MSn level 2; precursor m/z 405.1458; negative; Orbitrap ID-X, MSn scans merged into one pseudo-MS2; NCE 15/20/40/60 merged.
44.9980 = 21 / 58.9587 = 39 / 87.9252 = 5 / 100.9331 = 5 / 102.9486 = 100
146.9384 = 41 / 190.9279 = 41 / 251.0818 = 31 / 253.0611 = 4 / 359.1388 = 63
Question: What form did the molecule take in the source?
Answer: [M+HCOO]-
Question: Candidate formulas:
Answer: C22H20N2O3 (+0.6 ppm), C10H23F2N6O4P (-2.9 ppm), C13H26ClFN2O6 (+3.5 ppm); 43 CHNOPSFCl formulas within 5 ppm
Question: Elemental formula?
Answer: C22H20N2O3
Question: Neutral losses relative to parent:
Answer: CH2O2 (formic acid from the adduct) to 359.1388
Question: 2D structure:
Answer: COc1ccccc1C(=O)Nc1cccc(NC(=O)c2cccc(C)c2)c1
